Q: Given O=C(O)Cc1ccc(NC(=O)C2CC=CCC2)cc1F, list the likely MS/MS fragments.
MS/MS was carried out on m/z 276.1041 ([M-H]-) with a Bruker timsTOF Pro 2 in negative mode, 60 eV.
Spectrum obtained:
Minor: [118.0285; 121.0294; 121.0345 [C7H4FN-]; 122.0357; 124.0575 [C7H7FN-]; 136.0184; 150.0333; 150.0390 [C8H5FNO-]; 159.0313; 182.1012 [C10H13FNO-]]
Moderate: [90.0349 [C6H4N-]; 104.0506 [C7H6N-]; 110.0396]
Major: [102.0346 [C7H4N-]; 120.0455 [C7H6NO-]]
Ion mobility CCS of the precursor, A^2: 166.5
